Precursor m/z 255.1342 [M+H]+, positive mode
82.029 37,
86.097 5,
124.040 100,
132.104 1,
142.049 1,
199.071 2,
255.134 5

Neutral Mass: 254.1267
Formula: C12H18N2O4
Precursor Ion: C12H19N2O4+
Rdbe: 5
Smiles: CCC(C)N(CC(=O)O)C(=O)c1c(C)noc1C
Name: 2-[N-(butan-2-yl)-1-(3,5-dimethyl-1,2-oxazol-4-yl)formamido]acetic acid
Instrument: Bruker timsTOF Pro 2
Collision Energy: 20/40/60 eV combined
Ccs: 154.3
